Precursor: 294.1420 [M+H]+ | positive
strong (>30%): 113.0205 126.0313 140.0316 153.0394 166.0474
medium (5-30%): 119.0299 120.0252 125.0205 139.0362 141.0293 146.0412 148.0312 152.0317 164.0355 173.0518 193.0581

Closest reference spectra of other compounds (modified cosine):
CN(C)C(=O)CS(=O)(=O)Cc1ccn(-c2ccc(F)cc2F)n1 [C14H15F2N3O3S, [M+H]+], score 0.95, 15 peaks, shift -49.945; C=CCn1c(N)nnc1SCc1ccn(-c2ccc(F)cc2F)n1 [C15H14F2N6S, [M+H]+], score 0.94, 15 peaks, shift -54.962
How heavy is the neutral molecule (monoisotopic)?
293.1340
Which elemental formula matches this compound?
C15H17F2N3O
Major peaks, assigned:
193.0581 C10H7F2N2+, 113.0205 C6H3F2+
Structure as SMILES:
c1cn(-c2ccc(F)cc2F)nc1CN1CCC(O)CC1
Which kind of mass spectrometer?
Bruker timsTOF Pro 2
Collision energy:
60 eV
Collision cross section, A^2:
167.2
